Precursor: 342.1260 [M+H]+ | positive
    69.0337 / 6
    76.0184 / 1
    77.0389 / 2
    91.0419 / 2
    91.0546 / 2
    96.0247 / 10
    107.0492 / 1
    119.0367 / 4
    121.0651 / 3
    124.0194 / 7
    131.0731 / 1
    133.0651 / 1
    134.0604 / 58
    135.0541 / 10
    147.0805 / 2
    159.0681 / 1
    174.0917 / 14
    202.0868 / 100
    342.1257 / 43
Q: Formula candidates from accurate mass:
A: C18H16FN3O3 (+3.4 ppm), C13H22F2NO5P (-4.8 ppm), C21H15N3O2 (+6.7 ppm), C15H17F6NO (-7.9 ppm); 64 CHNOPSFCl formulas within 10 ppm
Q: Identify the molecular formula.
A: C18H16FN3O3
Q: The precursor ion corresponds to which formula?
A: C18H17FN3O3+
Q: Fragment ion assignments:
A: 174.0917 C11H12NO+; 135.0541 C7H7N2O+; 134.0604 C8H8NO+; 124.0194 C6H3FNO+; 119.0367 C7H5NO+; 96.0247 C5H3FN+
Q: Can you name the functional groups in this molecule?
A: amide; methoxy; benzene ring; pyridine; aryl fluoride
Q: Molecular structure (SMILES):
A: COc1ccc(-c2nc(CCNC(=O)c3cncc(F)c3)co2)cc1
Q: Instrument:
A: Bruker timsTOF Pro 2
Q: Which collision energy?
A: stepped 20/40/60 eV
Q: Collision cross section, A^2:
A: 180.9
